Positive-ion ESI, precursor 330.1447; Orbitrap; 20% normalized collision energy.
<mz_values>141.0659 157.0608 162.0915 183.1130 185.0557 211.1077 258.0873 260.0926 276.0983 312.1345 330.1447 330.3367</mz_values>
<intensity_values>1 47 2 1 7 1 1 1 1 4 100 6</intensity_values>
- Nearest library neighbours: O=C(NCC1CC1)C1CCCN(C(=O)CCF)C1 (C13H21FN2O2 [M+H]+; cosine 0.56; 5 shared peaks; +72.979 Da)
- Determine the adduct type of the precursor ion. [M+H]+
- Assigned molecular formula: C17H19N3O4
- Interpreted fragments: 312.1345 C17H18N3O3+
- Which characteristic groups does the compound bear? amide, methoxy, benzene ring, pyrimidine
- Structure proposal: CCC1CN(C(=O)c2nc(OC)cc(OC)n2)c2ccccc2O1
